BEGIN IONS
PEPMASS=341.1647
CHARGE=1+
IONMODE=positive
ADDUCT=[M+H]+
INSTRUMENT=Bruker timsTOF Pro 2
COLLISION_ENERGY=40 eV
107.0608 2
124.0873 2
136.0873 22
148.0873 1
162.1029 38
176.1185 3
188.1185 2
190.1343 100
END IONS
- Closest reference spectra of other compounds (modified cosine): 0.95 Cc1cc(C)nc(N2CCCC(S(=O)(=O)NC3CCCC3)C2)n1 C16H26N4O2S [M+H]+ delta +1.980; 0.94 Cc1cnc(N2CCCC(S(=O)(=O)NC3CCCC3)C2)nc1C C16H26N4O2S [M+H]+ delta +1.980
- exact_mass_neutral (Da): 340.1569
- Which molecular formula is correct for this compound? C15H24N4O3S
- Identify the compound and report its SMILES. Cc1cnc(N2CCCC(S(=O)(=O)N3CCOCC3)C2)nc1C
- Structure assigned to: 4-{[1-(4,5-dimethylpyrimidin-2-yl)piperidin-3-yl]sulfonyl}morpholine
